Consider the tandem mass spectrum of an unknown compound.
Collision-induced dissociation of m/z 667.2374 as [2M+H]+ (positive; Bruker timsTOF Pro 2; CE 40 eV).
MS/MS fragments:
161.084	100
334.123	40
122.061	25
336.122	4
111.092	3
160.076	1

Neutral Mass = 333.1147
Fragments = 122.061 C7H8NO+
Formula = C16H19N3O3S
Rdbe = 9
Smiles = C#CCOc1ccc(N(C)S(=O)(=O)c2cn(C(C)C)cn2)cc1
Name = N-methyl-N-[4-(prop-2-yn-1-yloxy)phenyl]-1-(propan-2-yl)-1H-imidazole-4-sulfonamide
